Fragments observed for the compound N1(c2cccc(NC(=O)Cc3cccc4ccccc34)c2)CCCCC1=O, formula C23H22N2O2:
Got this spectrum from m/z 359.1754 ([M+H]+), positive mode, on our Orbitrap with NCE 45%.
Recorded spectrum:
141.0697	999	C11H9+
143.0855	36	C11H11+
147.0915	40	C9H11N2+
174.0913	37	C11H12NO+
191.1177	720	C11H15N2O+
217.0973	32	C12H13N2O2+
341.1641	96	C23H21N2O+
359.1747	91	C23H23N2O2+
